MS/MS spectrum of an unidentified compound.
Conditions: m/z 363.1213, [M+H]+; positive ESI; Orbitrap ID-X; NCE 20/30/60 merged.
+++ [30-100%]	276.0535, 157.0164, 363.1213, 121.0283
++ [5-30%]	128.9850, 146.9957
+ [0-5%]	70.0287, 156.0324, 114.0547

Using [M+H]+, the arithmetic 363.1213 - 1.0073 gives 362.1140 Da for M.
Elemental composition C17H19ClN4O3 (-1.5 ppm, RDBE 10), picked from 58 formulas within 5 ppm.
Product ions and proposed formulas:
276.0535 C13H11ClN3O2+, loss of morpholine (C4H9NO)
157.0164 C6H6ClN2O+, loss of C11H14N2O2
128.9850 C4H2ClN2O+, loss of C13H18N2O2
Explained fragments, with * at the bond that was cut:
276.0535 *C(=O)c1ccc(NC(=O)c2c(Cl)cnn2CC)cc1
157.0164 *C(=O)c1c(Cl)cnn1CC
128.9850 *C(=O)c1c(Cl)cnn1*
These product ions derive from CCn1ncc(Cl)c1C(=O)Nc1ccc(C(=O)N2CCOCC2)cc1, molecular formula C17H19ClN4O3.
